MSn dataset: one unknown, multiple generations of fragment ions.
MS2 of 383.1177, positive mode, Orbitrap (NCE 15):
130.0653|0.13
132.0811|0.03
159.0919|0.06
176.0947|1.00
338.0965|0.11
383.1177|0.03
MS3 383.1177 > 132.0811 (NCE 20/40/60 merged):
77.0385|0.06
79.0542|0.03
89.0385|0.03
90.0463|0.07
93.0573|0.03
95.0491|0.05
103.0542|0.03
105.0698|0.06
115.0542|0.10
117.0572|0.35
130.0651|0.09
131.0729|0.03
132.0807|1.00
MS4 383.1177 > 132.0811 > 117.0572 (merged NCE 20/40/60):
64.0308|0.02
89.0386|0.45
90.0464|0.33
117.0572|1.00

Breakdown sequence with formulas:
C19H19N4O3S+ -(C10H9N3O3S)-> C9H10N+ -(CH3)-> C8H7N+
Q: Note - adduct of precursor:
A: [M+H]+
Q: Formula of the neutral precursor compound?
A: C19H18N4O3S
Q: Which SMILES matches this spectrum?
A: NC(=O)C1CCN(S(=O)(=O)c2cnn(-c3ccccc3)c2)c2ccccc21
